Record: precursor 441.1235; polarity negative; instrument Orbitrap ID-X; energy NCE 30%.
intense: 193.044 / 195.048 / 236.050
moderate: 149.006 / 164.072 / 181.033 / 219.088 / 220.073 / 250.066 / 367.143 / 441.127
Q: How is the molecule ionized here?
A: [M-H]-
Q: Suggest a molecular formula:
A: C21H22N4O5S
Q: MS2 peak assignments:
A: 250.066 C11H12N3O2S-; 236.050 C10H10N3O2S-; 164.072 C9H10NO2-; 149.006 C8H5OS-
Q: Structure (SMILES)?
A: CCOC(=O)c1ccc(NC(=O)CSc2c(C)cnc3c2c(=O)n(C)c(=O)n3C)cc1
